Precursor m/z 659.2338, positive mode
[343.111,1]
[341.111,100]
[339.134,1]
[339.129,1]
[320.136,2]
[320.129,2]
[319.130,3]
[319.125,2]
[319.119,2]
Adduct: [2M+Na]+
Formula: C16H18N2O5
Fragments: 341.111 C16H18N2NaO5+
Instrument: Bruker timsTOF Pro 2
Collision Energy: 40 eV
Ccs: 239.6
